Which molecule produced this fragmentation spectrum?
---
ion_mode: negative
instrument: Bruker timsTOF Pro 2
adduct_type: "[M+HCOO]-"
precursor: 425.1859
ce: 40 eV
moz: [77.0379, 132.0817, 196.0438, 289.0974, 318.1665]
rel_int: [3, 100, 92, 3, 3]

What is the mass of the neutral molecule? 380.1882
Composition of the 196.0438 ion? C9H10NO2S-
Identify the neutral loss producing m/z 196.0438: C10H19N3O3
Composition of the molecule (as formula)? C18H28N4O3S
Anyone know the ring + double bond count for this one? 7
Moieties: sulfone; tertiary amine; urea; benzene ring; piperazine
Q: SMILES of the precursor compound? CC(CN1CCN(C)CC1)NC(=O)N1CCS(=O)(=O)c2ccccc2C1
